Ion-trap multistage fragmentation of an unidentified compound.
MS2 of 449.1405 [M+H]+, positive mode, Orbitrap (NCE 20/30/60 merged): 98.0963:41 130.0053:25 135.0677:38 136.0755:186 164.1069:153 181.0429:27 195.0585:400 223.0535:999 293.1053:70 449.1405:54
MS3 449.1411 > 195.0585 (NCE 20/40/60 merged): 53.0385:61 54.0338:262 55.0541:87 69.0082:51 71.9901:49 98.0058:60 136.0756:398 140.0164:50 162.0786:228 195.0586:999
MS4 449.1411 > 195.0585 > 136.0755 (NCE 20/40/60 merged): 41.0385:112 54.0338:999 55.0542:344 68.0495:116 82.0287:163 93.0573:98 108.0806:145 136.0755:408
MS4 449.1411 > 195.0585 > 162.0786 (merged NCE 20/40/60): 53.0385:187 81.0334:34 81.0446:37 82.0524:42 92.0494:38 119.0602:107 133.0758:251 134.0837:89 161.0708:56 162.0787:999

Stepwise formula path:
C21H26ClN4O3S+ -(C12H15ClN2O2)-> C9H11N2OS+ -(CHNS)-> C8H10NO+
C21H26ClN4O3S+ -(C12H15ClN2O2)-> C9H11N2OS+ -(HS)-> C9H10N2O+
1. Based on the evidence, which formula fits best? C21H25ClN4O3S
2. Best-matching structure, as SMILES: Cc1nc2n(c(=O)c1C)C(CC(=O)N1CCC(COc3ccncc3Cl)CC1)CS2
